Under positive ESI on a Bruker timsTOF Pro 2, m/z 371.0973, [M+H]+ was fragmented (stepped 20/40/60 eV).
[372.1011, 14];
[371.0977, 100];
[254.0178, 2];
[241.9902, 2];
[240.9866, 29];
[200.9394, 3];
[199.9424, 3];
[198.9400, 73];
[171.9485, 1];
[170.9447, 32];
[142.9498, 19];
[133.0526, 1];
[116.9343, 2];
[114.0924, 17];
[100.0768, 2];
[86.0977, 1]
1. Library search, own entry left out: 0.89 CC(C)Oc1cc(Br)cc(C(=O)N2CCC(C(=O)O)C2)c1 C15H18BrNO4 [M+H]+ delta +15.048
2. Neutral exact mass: 370.0892
3. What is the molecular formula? C16H23BrN2O3
4. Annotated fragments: 240.9866 C10H10BrO2+; 198.9400 C7H4BrO2+; 170.9447 C6H4BrO+
5. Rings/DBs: 6
6. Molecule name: 3-bromo-N-[(4-methylmorpholin-2-yl)methyl]-5-(propan-2-yloxy)benzamide
7. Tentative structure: CC(C)Oc1cc(Br)cc(C(=O)NCC2CN(C)CCO2)c1
